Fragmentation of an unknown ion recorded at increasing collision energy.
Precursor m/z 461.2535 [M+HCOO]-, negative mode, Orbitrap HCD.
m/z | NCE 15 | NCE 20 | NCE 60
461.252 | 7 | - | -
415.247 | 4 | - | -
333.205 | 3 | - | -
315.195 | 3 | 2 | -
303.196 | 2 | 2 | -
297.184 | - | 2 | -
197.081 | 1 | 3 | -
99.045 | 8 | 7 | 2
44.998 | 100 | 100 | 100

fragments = 44.998 CHO2-
formula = C25H36O5
name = vibsanin B
smiles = CC(C)=CCCC1(C)C=CC(OC(=O)C=C(C)C)C(C)(O)C=CC(=O)C(CO)=CC1
main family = Adoxaceae
